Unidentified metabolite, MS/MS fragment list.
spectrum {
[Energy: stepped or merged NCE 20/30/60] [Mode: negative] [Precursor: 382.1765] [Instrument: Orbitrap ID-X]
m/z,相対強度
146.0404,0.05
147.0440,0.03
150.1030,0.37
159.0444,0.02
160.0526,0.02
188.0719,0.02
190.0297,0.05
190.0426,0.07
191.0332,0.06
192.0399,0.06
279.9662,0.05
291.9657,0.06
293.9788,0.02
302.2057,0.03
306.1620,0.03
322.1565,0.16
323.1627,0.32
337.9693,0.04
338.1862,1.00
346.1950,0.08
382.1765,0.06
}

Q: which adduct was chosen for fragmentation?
[M-H]-
Mass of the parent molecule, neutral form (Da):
383.1845
Precursor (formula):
C21H24N3O4-
Give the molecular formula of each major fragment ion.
338.1862 C20H24N3O2-, 322.1565 C19H20N3O2-, 306.1620 C19H20N3O-, 150.1030 C8H12N3-
What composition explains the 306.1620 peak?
C19H20N3O-
Can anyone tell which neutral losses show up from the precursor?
CO2 (carbon dioxide) to 338.1862
Provide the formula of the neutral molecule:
C21H25N3O4
Double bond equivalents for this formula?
11
Groups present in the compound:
carboxylic acid, methoxy, aniline nitrogen, benzene ring, pyrrolidine, pyrimidine
Give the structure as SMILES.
CCCc1nc(C)cc(N2CC3c4cccc(OC)c4OCC3(C(=O)O)C2)n1
